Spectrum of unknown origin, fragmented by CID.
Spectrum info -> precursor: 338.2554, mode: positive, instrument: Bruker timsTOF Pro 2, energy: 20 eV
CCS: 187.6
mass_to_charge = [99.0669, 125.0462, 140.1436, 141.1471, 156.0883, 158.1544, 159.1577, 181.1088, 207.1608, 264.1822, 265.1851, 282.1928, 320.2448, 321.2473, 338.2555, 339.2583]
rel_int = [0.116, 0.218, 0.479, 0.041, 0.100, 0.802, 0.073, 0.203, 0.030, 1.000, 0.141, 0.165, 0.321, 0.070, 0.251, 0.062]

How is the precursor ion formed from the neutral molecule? [M+H]+
Neutral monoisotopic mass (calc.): 337.2478
Which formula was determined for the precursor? C17H32N5O2+
Assign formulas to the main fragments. 320.2448 C17H30N5O+; 264.1822 C13H22N5O+; 158.1544 C9H20NO+; 140.1436 C9H18N+; 125.0462 C4H5N4O+
Label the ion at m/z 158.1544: C9H20NO+
What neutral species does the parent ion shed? H2O (water) to 320.2448
State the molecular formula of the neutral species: C17H31N5O2
What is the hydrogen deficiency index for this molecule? 5
Annotated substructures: alcohol; urea
Give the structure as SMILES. CN(CC1(O)CCCCCC1)C(=O)NCc1ncnn1C(C)(C)C
